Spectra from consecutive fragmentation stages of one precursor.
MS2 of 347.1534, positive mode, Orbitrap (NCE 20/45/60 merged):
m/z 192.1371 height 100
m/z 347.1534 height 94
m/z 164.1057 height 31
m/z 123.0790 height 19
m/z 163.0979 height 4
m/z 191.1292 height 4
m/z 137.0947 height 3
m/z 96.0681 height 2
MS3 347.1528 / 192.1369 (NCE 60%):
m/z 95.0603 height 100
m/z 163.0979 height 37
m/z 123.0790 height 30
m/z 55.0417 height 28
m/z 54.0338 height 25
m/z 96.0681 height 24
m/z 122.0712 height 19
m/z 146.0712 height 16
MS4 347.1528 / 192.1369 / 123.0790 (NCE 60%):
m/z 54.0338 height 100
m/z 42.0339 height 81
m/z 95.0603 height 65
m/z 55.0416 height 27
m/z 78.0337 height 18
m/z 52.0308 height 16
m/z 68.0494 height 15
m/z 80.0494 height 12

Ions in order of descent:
C17H23N4O2S+, minus C7H7O2S gives C10H16N4+, minus C4H7N gives C6H9N3+
Adduct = [M+H]+
Formula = C17H22N4O2S
Smiles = Cc1ccc(S(=O)(=O)Nc2c(C)nc(N3CCCC3)nc2C)cc1
